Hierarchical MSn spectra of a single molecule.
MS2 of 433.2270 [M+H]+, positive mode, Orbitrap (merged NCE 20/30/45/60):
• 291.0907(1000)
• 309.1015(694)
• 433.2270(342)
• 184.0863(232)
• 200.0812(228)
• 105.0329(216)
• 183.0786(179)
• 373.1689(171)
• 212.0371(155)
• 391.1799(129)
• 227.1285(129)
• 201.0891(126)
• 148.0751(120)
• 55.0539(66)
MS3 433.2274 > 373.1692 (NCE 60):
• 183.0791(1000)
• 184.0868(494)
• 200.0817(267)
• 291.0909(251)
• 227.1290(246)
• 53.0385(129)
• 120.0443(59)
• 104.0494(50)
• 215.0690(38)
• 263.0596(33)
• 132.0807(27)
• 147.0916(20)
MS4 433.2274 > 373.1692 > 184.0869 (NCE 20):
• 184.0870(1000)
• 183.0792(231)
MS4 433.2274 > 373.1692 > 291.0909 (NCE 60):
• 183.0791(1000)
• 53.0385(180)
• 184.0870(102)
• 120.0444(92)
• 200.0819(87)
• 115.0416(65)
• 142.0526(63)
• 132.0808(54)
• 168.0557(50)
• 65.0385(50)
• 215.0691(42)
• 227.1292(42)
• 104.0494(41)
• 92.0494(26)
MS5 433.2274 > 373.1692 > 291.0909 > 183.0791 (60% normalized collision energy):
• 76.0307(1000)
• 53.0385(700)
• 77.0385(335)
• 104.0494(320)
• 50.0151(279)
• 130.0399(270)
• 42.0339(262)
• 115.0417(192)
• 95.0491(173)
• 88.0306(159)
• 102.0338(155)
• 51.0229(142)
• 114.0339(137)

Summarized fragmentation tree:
C22H33N4O3S+ -(C3H8O)-> C19H25N4O2S+ -(C8H15NO2S)-> C11H10N3+
C22H33N4O3S+ -(C3H8O)-> C19H25N4O2S+ -(C6H10)-> C13H15N4O2S+ -(C2H6NO2S)-> C11H9N3+
formula: C22H32N4O3S
smiles: CCN(C1CCCCC1)S(=O)(=O)c1ccc(C(=O)Nc2cc(C)nn2C(C)C)cc1
